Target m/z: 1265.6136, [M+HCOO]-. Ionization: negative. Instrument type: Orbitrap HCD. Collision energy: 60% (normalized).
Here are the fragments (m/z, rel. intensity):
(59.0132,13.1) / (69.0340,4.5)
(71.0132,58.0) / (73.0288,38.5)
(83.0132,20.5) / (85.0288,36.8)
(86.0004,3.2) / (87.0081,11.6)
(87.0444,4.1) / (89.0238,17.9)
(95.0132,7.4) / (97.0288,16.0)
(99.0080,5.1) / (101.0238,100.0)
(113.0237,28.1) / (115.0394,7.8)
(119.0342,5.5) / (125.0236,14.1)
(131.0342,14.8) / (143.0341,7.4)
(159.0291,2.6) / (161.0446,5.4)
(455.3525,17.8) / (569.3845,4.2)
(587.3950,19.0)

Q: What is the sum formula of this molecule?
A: C59H96O26
Q: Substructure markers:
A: 113.0237 = hexuronic-acid or hexose ring fragment, 59.0132 = acetate or sugar cross-ring ion
Q: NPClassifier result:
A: Terpenoids; Triterpenoids
Q: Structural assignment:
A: CC1OC(OC2C(CO)OC(OCC3OC(OC(=O)C45CCC(C)(C)CC4C4=CCC6C7(C)CCC(OC8OCC(O)C(O)C8OC8OC(CO)C(O)C(O)C8O)C(C)(C)C7CCC6(C)C4(C)CC5)C(O)C(O)C3O)C(O)C2O)C(O)C(O)C1O
Q: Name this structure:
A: Ciwujianoside A1
